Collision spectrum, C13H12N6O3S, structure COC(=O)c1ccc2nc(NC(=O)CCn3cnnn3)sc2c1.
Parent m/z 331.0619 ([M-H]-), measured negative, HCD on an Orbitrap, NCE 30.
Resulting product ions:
# over 30%
207.024 [C9H7N2O2S-] 69.020 [CHN4-]
# 5 to 30%
261.035 [C12H9N2O3S-] 331.063 [C13H11N6O3S-]
# up to 5%
249.035 [C11H9N2O3S-]
